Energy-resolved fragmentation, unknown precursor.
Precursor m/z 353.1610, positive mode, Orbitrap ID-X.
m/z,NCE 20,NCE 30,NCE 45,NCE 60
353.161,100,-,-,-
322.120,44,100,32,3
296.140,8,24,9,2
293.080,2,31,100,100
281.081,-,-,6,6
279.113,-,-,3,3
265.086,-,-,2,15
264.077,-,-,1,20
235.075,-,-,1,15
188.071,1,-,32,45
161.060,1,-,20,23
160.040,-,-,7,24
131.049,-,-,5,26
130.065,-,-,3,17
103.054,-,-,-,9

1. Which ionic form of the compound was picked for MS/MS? [M+H]+
2. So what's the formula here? C19H20N4O3
3. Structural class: Organoheterocyclic compounds / Benzodiazepines
4. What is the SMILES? CNC(=O)N1N=C(c2ccc(N)cc2)c2cc3c(cc2CC1C)OCO3
